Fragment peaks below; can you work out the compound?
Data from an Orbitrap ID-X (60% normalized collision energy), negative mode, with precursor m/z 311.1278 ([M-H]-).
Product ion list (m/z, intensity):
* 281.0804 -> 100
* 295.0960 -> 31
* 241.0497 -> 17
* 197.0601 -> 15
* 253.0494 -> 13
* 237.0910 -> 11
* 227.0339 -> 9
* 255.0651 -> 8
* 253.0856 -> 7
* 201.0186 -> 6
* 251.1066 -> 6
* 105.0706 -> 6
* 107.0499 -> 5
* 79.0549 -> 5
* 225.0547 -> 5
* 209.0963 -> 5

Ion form [M-H]-; neutral M computed as 311.1278 + 1.0073 = 312.1351.
Mass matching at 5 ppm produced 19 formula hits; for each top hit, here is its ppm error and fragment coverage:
C9H18F2N6O4 -2.2 ppm, 97%
C19H20O4 -3.5 ppm, 100%
C10H22FN4O4P -3.8 ppm, 100%
Candidate C19H20O4 preferred (-3.5 ppm, RDBE 10); candidates such as C10H22FN4O4P achieve the same coverage only with more heteroatom kinds.
Subformula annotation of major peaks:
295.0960 C18H15O4-, loss of CH4
281.0804 C17H13O4-, loss of C2H6
253.0494 C15H9O4-, loss of C4H10
241.0497 C14H9O4-, loss of C5H10
237.0910 C16H13O2-, loss of C3H6O2 (methyl acetate or propionic acid)
227.0339 C13H7O4-, loss of C6H12
197.0601 C13H9O2-, loss of C6H10O2
Assign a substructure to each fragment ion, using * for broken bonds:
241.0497 *c1c2c(c(O)c3ccc(=O)oc13)C=CC(C)(C)O2
Which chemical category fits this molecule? Phenylpropanoids and polyketides > Coumarins and derivatives > Pyranocoumarins
Verdict: nor-Dentatin, formula C19H20O4, SMILES C=CC(C)(C)c1c2c(c(O)c3ccc(=O)oc13)C=CC(C)(C)O2.
